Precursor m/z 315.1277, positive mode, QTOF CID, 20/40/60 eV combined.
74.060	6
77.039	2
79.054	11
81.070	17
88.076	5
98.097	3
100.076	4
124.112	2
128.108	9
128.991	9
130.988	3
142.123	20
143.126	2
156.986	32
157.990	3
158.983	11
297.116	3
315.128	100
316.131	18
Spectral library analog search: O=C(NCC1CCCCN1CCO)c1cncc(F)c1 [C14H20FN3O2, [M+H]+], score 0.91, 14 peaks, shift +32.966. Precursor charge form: [M+H]+. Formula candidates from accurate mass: C15H20ClFN2O2 (+2.2 ppm), C13H16F6N2 (-4.3 ppm), C13H16F2N4O3 (+4.4 ppm), C8H14F4N8O (-7.2 ppm); 44 CHNOPSFCl formulas within 10 ppm. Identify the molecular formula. C15H20ClFN2O2. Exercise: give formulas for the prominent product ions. 156.986 C7H3ClFO+, 142.123 C8H16NO+, 128.991 C6H3ClF+, 128.108 C7H14NO+, 88.076 C4H10NO+, 81.070 C6H9+, 79.054 C6H7+, 74.060 C3H8NO+. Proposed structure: O=C(NCC1CCCCN1CCO)c1cccc(Cl)c1F. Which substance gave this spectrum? 3-chloro-2-fluoro-N-{[1-(2-hydroxyethyl)piperidin-2-yl]methyl}benzamide.
